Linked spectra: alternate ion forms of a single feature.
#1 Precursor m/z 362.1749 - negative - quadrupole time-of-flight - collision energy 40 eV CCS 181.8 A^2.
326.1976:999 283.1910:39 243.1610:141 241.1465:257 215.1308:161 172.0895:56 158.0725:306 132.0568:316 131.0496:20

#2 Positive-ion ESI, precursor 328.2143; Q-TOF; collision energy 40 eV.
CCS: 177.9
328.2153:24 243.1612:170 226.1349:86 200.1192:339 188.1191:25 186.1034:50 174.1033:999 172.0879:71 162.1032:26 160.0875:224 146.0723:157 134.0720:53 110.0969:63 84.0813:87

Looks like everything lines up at 327.2055 from 362.1749 as [M+Cl]-; 327.2070 from 328.2143 as [M+H]+ neutral.
1. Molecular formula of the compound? C18H25N5O
2. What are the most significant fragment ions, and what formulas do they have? from the [M+Cl]- precursor, 326.1976 C18H24N5O-, 241.1465 C14H17N4-, 215.1308 C12H15N4-, 158.0725 C9H8N3-, 132.0568 C7H6N3-
3. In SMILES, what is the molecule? CC(C(=O)NC1CC1)N1CCCN(c2nc3ccccc3[nH]2)CC1
